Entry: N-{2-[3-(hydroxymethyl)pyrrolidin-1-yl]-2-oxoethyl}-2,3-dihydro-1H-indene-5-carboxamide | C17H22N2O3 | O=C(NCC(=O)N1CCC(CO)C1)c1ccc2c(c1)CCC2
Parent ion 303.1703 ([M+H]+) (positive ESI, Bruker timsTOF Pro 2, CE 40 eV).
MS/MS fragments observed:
# M/Z I(rel)
145.0653 1000
102.0917 217
117.0703 190
115.0546 82
84.0812 42
91.0547 30
Ion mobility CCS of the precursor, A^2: 246.2
